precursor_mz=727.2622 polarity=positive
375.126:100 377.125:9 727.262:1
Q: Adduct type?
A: [2M+Na]+
Q: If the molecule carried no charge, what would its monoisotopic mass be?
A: 352.1358
Q: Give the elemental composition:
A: C19H20N4OS
Q: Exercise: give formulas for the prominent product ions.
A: 375.126 C19H20N4NaOS+
Q: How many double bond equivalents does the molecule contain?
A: 12
Q: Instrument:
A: Bruker timsTOF Pro 2
Q: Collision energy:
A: 20 eV
Q: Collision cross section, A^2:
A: 273.8
